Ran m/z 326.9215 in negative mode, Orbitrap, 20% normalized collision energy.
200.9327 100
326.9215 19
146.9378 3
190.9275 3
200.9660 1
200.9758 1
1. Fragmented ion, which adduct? [M-H]-
2. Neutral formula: C12H6Cl2N2OS2
3. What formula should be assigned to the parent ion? C12H5Cl2N2OS2-
4. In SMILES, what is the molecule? O=C(Nc1nccs1)c1sc2cc(Cl)ccc2c1Cl
